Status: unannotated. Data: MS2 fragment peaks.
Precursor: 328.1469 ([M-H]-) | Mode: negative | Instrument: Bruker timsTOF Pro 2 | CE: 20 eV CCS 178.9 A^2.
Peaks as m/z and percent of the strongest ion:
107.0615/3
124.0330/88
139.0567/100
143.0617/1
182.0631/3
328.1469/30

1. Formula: C18H20FN3O2
2. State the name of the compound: 2-(5-fluoro-2-methoxyphenyl)-N-(2-methyl-5,6,7,8-tetrahydroquinazolin-5-yl)acetamide
3. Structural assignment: COc1ccc(F)cc1CC(=O)NC1CCCc2nc(C)ncc21
